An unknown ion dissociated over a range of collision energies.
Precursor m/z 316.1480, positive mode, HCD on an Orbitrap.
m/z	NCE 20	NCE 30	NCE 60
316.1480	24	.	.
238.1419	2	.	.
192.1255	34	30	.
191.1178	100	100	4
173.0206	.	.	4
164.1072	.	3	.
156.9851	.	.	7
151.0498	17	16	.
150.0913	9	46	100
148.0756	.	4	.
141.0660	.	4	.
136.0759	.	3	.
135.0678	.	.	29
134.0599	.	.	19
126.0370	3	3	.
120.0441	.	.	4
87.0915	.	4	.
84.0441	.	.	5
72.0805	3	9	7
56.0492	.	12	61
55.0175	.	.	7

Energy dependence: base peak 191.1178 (C11H15N2O+) at low CE -> 150.0913 (C9H12NO+) at high CE.
1. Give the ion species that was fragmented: [M+H]+
2. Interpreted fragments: 192.1255 C11H16N2O+, 191.1178 C11H15N2O+, 150.0913 C9H12NO+, 135.0678 C8H9NO+, 134.0599 C8H8NO+, 56.0492 C3H6N+
3. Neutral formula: C17H21N3OS
4. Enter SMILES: COc1ccccc1N1CCN(N=C(C)c2cccs2)CC1
5. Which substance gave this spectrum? 4-(2-methoxyphenyl)-N-[1-(2-thienyl)ethylidene]-1-piperazinamine
